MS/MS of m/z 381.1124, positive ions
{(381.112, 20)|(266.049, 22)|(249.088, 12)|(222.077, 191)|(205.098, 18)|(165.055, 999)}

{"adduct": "[M+H]+", "candidate_formulas": "C12H23F3N2O4S2 (0.0 ppm), C11H26Cl2N4O4S (-0.2 ppm), C13H16F4N6OS (+2.3 ppm), C17H20N2O6S (+2.4 ppm); 82 CHNOPSFCl formulas within 5 ppm", "formula": "C17H20N2O6S", "fragments": "222.077 C11H12NO4+, 165.055 C9H9O3+", "class": "Organic acids and derivatives > Carboxylic acids and derivatives > Amino acids, peptides, and analogues", "np_class": "Amino acids and Peptides > β-lactams > Penicillins", "groups": "carboxylic acid, amide, lactam, methoxy, thioether, benzene ring", "smiles": "COc1cccc(OC)c1C(=O)NC1C(=O)N2C1SC(C)(C)C2C(=O)O", "name": "methicillin", "reported_from": "Tanacetum argenteum", "instrument": "Orbitrap ID-X", "collision_energy": "20% (normalized)"}
